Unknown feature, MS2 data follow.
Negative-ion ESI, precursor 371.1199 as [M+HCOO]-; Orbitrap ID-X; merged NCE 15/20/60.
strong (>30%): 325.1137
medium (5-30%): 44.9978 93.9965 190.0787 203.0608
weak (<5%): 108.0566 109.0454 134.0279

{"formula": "C14H19FN4O2S", "smiles": "Cc1cc(F)ccc1Cn1cc(C(C)(C)NS(C)(=O)=O)nn1"}
